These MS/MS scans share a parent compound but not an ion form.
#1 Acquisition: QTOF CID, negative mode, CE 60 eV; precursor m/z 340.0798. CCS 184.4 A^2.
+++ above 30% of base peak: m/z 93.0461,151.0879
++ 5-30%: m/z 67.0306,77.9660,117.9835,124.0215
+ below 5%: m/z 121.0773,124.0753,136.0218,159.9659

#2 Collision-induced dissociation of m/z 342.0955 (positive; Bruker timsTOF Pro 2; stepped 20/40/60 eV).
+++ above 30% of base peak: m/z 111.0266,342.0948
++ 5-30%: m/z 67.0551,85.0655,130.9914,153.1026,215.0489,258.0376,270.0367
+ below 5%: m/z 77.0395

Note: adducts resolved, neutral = 341.0871 from 340.0798 as [M-H]-; 341.0882 from 342.0955 as [M+H]+.
Question: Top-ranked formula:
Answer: C14H19N3O3S2
Question: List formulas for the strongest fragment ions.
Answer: from the [M-H]- precursor, 151.0879 C8H11N2O-; 124.0215 C6H6NS-; 93.0461 C5H5N2-; 77.9660 NO2S-; 67.0306 C3H3N2-
Question: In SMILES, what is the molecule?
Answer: O=S(=O)(NCCc1ccsc1)c1cnn(C2CCOCC2)c1
